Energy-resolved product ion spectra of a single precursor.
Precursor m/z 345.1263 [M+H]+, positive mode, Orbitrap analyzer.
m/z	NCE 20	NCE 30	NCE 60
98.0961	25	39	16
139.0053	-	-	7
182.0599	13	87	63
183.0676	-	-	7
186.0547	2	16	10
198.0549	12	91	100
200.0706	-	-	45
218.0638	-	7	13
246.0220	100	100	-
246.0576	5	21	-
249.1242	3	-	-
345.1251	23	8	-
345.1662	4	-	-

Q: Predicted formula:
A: C18H20N2O3S
Q: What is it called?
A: 6-(1-azepanylsulfonyl)-1-methylbenzo[cd]indol-2(1H)-one
Q: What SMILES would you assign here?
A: CN1C(=O)c2cccc3c(S(=O)(=O)N4CCCCCC4)ccc1c23
